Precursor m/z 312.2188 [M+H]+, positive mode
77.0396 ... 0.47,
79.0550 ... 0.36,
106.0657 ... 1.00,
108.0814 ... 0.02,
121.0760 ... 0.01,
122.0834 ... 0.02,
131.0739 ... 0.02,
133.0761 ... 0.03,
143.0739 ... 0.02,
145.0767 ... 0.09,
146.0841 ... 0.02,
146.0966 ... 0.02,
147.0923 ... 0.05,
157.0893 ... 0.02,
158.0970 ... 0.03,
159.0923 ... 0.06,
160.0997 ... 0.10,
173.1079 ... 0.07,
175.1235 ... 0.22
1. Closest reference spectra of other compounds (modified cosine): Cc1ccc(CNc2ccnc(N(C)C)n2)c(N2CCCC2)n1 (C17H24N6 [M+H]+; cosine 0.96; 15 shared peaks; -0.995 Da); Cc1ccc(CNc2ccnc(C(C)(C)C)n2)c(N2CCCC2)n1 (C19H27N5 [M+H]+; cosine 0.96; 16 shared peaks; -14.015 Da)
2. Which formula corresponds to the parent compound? C18H25N5
3. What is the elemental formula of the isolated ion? C18H26N5+
4. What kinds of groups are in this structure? pyridine, pyrrolidine, pyrimidine
5. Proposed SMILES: Cc1ccc(CNc2ccnc(C(C)C)n2)c(N2CCCC2)n1
6. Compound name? N-{[6-methyl-2-(pyrrolidin-1-yl)pyridin-3-yl]methyl}-2-(propan-2-yl)pyrimidin-4-amine
7. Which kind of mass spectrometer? Bruker timsTOF Pro 2
8. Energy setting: 60 eV
9. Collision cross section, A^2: 183.8
